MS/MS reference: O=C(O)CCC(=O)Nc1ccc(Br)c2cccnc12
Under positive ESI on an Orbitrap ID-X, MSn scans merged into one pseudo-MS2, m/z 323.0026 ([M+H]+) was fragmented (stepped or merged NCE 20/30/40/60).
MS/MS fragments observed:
> 55.0177	0.11 [C3H3O+]
> 73.0282	0.10 [C3H5O2+]
> 89.0384	0.03
> 90.0462	0.07
> 101.0231	0.13 [C4H5O3+]
> 117.0571	0.28
> 127.0415	0.12 [C9H5N+]
> 143.0602	0.05 [C9H7N2+]
> 144.0680	0.62 [C9H8N2+]
> 180.0681	0.04 [C12H8N2+]
> 205.9600	0.06 [C9H5BrN+]
> 222.9865	1.00 [C9H8BrN2+]
> 258.9864	0.37 [C12H8BrN2+]
> 276.9971	0.07 [C12H10BrN2O+]
> 304.9919	0.32 [C13H10BrN2O2+]
> 323.0022	0.13 [C13H12BrN2O3+]
